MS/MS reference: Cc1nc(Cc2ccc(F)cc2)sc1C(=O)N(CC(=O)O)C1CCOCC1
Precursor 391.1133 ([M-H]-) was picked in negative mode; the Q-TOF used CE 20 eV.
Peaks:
Strong (30-100%): 347.123 [C18H20FN2O2S-] / 391.114 [C19H20FN2O4S-]. Medium (5-30%): 206.044 [C11H9FNS-] / 246.039 [C13H9FNOS-] / 262.059. Weak (0-5%): 212.075 / 220.060 / 238.078 [C11H14N2O2S-].
